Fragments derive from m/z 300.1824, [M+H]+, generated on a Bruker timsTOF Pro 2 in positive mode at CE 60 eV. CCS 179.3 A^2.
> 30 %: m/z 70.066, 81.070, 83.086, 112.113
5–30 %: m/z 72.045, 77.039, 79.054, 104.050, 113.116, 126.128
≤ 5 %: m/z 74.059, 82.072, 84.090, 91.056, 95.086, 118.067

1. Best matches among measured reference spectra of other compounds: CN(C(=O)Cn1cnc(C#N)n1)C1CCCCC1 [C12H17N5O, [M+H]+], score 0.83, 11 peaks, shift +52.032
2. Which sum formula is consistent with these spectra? C16H21N5O
3. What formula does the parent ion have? C16H22N5O+
4. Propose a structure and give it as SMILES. CN(C(=O)Cn1nnc(-c2ccccc2)n1)C1CCCCC1
